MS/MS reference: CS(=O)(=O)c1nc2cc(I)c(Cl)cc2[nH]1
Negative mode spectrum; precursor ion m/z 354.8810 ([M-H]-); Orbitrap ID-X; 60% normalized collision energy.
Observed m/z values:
148.990 (100, C7H2ClN2-), 126.904 (81, I-), 227.975 (24, C8H5ClN2O2S-), 113.014 (18, C7HN2-), 275.894 (18, C7H2ClIN2-), 193.006 (13, C8H5N2O2S-), 147.982 (11, C7HClN2-), 101.014 (6), 152.985 (5), 74.003 (5), 274.886 (4, C7HClIN2-), 161.873 (4), 240.925 (4, C7H2IN2-), 88.006 (3), 291.889 (3)
